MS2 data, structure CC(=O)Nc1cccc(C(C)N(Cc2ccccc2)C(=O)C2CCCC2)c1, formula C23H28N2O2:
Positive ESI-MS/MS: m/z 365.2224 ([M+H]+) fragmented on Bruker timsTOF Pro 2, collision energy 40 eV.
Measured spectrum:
m/z,intensità,assegnazione
120.0814,999,C8H10N+
91.0545,615,C7H7+
162.0920,564,C10H12NO+
204.1388,133,C13H18NO+
144.0815,60,C10H10N+
97.0653,44,C6H9O+
103.0547,25,C8H7+
69.0702,24,C5H9+
Collision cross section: 188.1
